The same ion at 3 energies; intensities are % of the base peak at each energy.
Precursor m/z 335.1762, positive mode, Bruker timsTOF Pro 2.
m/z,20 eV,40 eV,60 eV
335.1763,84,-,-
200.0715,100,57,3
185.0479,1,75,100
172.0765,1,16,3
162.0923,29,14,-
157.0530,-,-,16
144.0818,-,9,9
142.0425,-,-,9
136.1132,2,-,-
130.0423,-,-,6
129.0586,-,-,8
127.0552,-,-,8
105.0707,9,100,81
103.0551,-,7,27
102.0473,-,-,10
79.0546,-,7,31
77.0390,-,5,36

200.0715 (C12H10NO2+) is most intense at low collision energy but is overtaken by 185.0479 (C11H7NO2+) at high collision energy.
- Ion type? [M+H]+
- Which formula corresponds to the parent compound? C21H22N2O2
- What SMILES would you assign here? COc1ccccc1-c1c[nH]cc1C(=O)N(C)CCc1ccccc1
